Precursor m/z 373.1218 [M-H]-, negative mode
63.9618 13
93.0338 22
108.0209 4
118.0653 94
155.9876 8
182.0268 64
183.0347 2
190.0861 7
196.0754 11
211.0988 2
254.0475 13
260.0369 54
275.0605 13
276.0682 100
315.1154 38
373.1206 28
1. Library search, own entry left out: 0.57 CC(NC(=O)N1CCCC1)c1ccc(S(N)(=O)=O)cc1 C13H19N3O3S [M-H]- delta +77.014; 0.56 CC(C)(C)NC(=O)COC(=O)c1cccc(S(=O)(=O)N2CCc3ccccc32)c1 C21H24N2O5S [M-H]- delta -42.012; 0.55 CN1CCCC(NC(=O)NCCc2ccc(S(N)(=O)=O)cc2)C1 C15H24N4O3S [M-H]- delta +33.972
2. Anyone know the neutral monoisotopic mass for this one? 374.1300
3. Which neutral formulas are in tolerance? C22H18F4O (-0.8 ppm), C9H24Cl2N10S (+2.0 ppm), C20H23O5P (+2.0 ppm), C19H22N2O4S (-2.5 ppm), C16H24Cl2N4O2 (+3.9 ppm); 57 CHNOPSFCl formulas within 5 ppm
4. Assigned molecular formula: C19H22N2O4S
5. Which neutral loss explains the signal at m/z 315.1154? C2H2O2
6. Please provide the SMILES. CC(NS(=O)(=O)c1ccc(OCC(=O)NC2CC2)cc1)c1ccccc1
7. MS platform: Orbitrap ID-X
8. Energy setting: 30% (normalized)
